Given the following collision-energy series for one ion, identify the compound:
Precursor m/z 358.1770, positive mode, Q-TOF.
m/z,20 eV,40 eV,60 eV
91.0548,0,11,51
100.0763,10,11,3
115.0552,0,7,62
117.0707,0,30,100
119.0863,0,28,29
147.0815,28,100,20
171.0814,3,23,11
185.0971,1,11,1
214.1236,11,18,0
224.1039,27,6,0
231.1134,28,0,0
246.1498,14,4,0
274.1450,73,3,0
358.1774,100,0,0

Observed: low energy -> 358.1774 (C19H24N3O4+) base peak; high energy -> 117.0707 (C9H9+) base peak.
What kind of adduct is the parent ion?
[M+H]+
Which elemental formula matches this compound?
C19H23N3O4
Resolved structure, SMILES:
COC1CC(c2nnc(C)o2)N(C(=O)COc2ccc3c(c2)CCC3)C1
